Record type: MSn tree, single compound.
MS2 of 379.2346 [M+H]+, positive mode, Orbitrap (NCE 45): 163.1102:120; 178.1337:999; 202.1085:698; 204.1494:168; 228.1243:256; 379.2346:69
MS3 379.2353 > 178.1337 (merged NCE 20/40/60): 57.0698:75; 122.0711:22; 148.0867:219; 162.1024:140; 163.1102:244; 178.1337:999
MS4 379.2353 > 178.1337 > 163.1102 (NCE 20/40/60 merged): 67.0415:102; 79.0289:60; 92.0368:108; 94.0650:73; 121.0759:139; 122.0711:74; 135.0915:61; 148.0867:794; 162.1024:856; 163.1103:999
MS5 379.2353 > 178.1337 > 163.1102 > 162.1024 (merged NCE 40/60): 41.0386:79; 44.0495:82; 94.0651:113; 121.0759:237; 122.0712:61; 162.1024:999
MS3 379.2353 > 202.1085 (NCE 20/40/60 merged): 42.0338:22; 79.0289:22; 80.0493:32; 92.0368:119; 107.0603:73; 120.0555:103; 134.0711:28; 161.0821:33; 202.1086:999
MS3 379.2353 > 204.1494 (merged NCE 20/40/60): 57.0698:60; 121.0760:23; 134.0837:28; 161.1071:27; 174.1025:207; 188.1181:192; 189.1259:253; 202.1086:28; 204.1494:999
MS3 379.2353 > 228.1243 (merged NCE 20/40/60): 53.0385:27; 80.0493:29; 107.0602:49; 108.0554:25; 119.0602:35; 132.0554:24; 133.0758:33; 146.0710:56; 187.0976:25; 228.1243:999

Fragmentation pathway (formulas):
C20H27N8+ -(C10H11N5)-> C10H16N3+ -(CH3)-> C9H13N3+ -(H)-> C9H12N3+
C20H27N8+ -(C10H15N3)-> C10H12N5+
C20H27N8+ -(C8H9N5)-> C12H18N3+
C20H27N8+ -(C8H13N3)-> C12H14N5+
{"formula": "C20H26N8", "smiles": "n1(-c2ccc(N3CCN(c4ccc(C(C)(C)C)nn4)CC3)nn2)ccc(C)n1", "name": "3-[4-(6-tert-butylpyridazin-3-yl)piperazin-1-yl]-6-(3-methyl-1H-pyrazol-1-yl)pyridazine"}
